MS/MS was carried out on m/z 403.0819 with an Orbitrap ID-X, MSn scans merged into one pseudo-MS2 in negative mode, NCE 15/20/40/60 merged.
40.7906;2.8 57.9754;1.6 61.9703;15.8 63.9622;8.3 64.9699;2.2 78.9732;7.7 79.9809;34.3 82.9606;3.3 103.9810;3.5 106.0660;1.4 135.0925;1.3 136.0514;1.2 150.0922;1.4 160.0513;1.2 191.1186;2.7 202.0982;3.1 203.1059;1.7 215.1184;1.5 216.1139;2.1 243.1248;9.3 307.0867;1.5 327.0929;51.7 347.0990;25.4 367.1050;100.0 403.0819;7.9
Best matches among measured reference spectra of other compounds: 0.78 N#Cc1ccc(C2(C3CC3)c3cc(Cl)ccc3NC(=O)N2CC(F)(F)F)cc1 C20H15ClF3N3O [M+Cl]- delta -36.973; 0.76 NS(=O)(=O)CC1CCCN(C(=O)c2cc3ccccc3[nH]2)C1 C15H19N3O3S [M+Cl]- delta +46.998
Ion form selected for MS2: [M+Cl]-
Formula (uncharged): C13H19F3N4O3S
Precursor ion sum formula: C13H19ClF3N4O3S-
Major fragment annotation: 367.1050 C13H18F3N4O3S-; 347.0990 C13H17F2N4O3S-; 327.0929 C13H16FN4O3S-; 79.9809 H2NO2S-; 61.9703 NOS-
Observed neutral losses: ClH (hydrogen chloride) to 367.1050
Annotated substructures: amide; sulfonamide; piperidine; pyrazole; trifluoromethyl
Structure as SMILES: Cc1nn(CC(F)(F)F)cc1C(=O)N1CCCC(CS(N)(=O)=O)C1
